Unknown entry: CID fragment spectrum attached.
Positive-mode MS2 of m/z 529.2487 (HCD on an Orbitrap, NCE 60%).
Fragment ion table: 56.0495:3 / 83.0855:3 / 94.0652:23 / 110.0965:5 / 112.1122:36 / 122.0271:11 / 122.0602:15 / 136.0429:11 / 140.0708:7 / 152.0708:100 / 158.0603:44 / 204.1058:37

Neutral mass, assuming [M+H]+: 529.2487 - 1.0073 = 528.2414 Da.
Mass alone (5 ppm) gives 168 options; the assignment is C27H36N4O5S, error +1.5 ppm, RDBE 12.
Interpreting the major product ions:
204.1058 C9H18NO2S+, loss of C18H19N3O3
158.0603 C10H8NO+, loss of C17H29N3O4S
152.0708 C8H10NO2+, loss of C19H27N3O3S
112.1122 C7H14N+, loss of C20H23N3O5S
94.0652 C6H8N+, loss of C21H29N3O5S
Predicted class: Indolecarboxylic acids and derivatives
In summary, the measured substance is CCS(=O)(=O)N1CCC(C(C)n2c(C)c(C(=O)NCc3c(OC)cc(C)[nH]c3=O)c3ccccc32)CC1, of composition C27H36N4O5S.
